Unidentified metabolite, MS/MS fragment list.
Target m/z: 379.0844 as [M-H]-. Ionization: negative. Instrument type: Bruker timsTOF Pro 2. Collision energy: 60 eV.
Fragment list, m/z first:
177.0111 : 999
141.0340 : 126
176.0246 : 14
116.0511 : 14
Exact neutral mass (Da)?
380.0928
Parent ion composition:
C21H16ClN2O3-
Formula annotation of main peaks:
177.0111 C10H6ClO-; 141.0340 C10H5O-
Any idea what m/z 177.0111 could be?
C10H6ClO-
Fragment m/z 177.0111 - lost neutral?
C11H10N2O2
Formula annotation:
C21H17ClN2O3
Ring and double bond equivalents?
14
Which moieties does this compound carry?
amide, benzene ring, aryl chloride
Identify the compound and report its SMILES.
c1ccc2c(OCC(=O)N3c4ccccc4CC3C(N)=O)ccc(Cl)c2c1
